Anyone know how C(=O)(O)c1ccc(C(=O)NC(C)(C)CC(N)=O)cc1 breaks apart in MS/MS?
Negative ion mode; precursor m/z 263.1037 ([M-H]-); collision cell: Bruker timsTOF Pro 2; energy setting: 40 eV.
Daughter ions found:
**major** 119.0505, 160.0769 [C10H10NO-]
**moderate** 77.0392 [C6H5-], 120.0457 [C7H6NO-], 121.0290 [C7H5O2-]
**minor** 102.0345 [C7H4N-], 163.0414
CCS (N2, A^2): 171.7
